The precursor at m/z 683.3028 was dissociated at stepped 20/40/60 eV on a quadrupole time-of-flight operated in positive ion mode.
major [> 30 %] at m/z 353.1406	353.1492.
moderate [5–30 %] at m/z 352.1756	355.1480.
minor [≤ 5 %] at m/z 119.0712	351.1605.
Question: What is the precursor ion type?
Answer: [2M+Na]+
Question: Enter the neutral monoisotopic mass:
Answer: 330.1555
Question: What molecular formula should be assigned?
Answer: C16H21F3N2O2
